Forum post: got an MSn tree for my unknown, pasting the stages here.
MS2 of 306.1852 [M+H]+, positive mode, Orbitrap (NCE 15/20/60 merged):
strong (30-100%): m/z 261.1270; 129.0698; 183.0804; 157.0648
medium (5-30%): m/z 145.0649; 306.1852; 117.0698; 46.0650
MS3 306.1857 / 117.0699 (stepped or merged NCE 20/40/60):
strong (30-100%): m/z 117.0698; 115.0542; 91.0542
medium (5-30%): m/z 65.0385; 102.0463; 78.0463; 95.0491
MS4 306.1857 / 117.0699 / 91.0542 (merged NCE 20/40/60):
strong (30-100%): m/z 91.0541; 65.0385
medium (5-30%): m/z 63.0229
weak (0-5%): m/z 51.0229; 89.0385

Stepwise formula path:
C21H24NO+, minus C12H15NO gives C9H9+, minus C2H2 gives C7H7+
FORMULA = C21H23NO
NAME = Dapoxetine
SMILES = c1ccc2cccc(OCCC(c3ccccc3)N(C)C)c2c1
